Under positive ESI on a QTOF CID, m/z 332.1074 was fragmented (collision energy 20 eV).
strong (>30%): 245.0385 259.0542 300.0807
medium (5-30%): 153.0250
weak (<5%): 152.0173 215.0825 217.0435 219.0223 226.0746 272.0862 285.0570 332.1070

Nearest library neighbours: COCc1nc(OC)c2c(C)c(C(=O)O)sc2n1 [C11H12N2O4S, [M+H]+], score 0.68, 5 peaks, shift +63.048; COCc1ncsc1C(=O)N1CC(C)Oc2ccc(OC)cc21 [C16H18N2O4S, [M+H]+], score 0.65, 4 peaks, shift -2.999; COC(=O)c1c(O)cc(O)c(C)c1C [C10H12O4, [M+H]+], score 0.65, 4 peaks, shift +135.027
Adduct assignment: [M+H]+
Exact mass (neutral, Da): 331.0991
Candidate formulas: C16H17N3O3S (+3.2 ppm), C17H10FN7 (+5.9 ppm), C18H18ClNO3 (+7.9 ppm); 68 CHNOPSFCl formulas within 10 ppm
Top-ranked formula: C16H17N3O3S
Which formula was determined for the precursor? C16H18N3O3S+
Which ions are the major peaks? 300.0807 C15H14N3O2S+, 259.0542 C13H11N2O2S+, 153.0250 C7H7NOS+
Compound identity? 4-[2-(1-methoxyethyl)-4-methyl-1,3-thiazole-5-carbonyl]-1,2,3,4-tetrahydroquinoxalin-2-one
Predicted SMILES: COC(C)c1nc(C)c(C(=O)N2CC(=O)Nc3ccccc32)s1
